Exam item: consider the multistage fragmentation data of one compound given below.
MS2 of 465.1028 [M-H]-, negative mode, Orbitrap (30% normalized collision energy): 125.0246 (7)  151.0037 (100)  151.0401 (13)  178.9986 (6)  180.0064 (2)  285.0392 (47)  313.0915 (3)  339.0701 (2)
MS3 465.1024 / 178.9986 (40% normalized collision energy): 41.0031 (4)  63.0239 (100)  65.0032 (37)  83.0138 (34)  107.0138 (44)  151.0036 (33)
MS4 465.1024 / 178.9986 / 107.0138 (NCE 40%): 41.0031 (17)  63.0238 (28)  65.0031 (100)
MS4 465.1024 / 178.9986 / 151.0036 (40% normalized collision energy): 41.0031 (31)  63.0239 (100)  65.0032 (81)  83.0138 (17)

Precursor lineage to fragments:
C21H21O12-, minus C13H18O7 gives C8H3O5-, minus C2O3 gives C6H3O2-
C21H21O12-, minus C13H18O7 gives C8H3O5-, minus CO gives C7H3O4-
FORMULA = C21H22O12
SMILES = O=C1c2c(O)cc(O)cc2OC(c2ccc(O)c(O)c2)C1OC1OC(CO)C(O)C(O)C1O
NAME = Taxifolin-3-glucoside
REPORTED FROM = Tamarix senegalensis, Tamarix nilotica, Hibiscus mutabilis and others
